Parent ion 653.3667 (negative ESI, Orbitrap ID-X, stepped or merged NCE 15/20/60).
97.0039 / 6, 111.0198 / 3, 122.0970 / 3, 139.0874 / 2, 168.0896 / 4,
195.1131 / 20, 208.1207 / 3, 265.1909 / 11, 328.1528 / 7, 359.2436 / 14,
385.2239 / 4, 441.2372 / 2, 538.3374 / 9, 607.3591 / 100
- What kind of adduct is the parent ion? [M+HCOO]-
- From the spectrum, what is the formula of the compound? C33H48N6O5
- What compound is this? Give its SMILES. CCC(C)C(NC(=O)C(CC1CCCCC1)NC(=O)c1ccno1)C(=O)NCc1cccc(C(=O)N2CCC(CN)CC2)c1
